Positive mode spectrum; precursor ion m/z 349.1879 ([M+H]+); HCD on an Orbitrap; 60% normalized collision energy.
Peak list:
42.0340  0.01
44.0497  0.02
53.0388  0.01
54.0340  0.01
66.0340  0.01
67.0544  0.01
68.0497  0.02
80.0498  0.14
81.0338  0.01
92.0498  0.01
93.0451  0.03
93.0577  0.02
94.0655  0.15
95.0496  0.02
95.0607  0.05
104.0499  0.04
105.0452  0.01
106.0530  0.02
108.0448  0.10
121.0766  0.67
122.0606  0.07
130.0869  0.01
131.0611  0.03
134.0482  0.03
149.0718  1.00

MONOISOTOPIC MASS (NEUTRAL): 348.1798. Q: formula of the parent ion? C17H25N4O4+. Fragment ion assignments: 149.0718 C8H9N2O+, 122.0606 C7H8NO+, 121.0766 C7H9N2+, 108.0448 C6H6NO+, 104.0499 C7H6N+, 95.0607 C5H7N2+, 94.0655 C6H8N+, 80.0498 C5H6N+. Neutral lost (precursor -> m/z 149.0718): C9H16N2O3. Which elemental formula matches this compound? C17H24N4O4. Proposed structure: O=C(O)C1CCCN(C(=O)CN(C)C(=O)C2CC2c2cnn(C)c2)C1.
